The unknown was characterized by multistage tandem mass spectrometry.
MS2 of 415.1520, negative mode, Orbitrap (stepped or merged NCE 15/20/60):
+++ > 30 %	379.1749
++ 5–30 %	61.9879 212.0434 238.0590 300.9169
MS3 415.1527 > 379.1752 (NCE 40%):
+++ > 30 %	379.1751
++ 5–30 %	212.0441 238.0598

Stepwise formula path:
C19H23ClF3N4O- -(ClH)-> C19H22F3N4O-
ADDUCT: [M+Cl]-
FORMULA: C19H23F3N4O
SMILES: FC(F)(F)c1nc(NC2CCN(CC3CCCO3)CC2)c2ccccc2n1
